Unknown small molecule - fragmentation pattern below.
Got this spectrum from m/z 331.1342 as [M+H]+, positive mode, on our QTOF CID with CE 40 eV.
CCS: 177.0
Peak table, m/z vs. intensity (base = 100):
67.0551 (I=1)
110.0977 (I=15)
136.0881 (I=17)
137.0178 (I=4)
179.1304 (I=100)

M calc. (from [M+H]+): 331.1342 - 1.0073 = 330.1269 Da
Filtering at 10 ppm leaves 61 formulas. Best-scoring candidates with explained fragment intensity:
C9H17F3N6O4 +1.8 ppm, 100%
C15H18N6OS +1.9 ppm, 100%
C10H13F3N10 -2.3 ppm, 100%
C12H16F2N6O3 +5.2 ppm, 100%
C11H18N6O6 -5.6 ppm, 100%
On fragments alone C15H18N6OS and C10H13F3N10 are a draw. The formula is C15H18N6OS (+1.9 ppm, RDBE 10).
Reading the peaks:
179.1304 C9H15N4+, loss of C6H4N2OS
137.0178 C6H5N2S+, loss of C9H14N4O
136.0881 C7H10N3+, loss of C8H9N3OS
110.0977 C7H12N+, loss of C8H7N5OS
Possible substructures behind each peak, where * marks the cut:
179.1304 *CN1CCCC(Cn2cncn2)C1
110.0977 *CC1CCCN(C*)C1
With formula C15H18N6OS, the structure that explains the spectrum is c1ncn(CC2CCCN(Cc3nc(-c4ccsc4)no3)C2)n1.
Closely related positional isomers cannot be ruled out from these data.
